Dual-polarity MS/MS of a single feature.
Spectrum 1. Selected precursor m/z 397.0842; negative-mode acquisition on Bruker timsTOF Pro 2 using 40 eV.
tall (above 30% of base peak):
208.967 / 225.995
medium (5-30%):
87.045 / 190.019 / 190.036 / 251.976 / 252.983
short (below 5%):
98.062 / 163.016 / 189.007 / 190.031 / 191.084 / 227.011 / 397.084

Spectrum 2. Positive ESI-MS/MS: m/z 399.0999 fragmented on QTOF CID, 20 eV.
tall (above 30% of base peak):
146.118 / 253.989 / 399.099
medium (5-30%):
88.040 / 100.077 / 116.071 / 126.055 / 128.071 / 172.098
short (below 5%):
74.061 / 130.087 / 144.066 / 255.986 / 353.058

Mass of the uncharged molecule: 398.0915 from 397.0842 as [M-H]-, 398.0926 from 399.0999 as [M+H]+.
Question: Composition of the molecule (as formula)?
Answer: C17H20Cl2N4O3
Question: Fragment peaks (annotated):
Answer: from the [M+H]+ precursor, 253.989 C10H6Cl2N3O+, 172.098 C8H14NO3+, 146.118 C7H16NO2+, 128.071 C6H10NO2+, 116.071 C5H10NO2+
Question: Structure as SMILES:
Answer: CCOCC1CN(C(=O)Nc2ccn(-c3ccc(Cl)cc3Cl)n2)CCO1
